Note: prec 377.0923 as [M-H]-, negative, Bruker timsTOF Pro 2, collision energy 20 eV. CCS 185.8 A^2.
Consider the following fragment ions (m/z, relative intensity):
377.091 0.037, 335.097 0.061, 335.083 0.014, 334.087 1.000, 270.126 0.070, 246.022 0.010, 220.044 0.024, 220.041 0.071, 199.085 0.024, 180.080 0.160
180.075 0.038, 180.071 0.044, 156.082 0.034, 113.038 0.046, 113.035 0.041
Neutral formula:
C16H18N4O5S
Compound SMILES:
Cc1ccc(S(=O)(=O)n2ccc(C(=O)NCCC(=O)NC(N)=O)c2)cc1
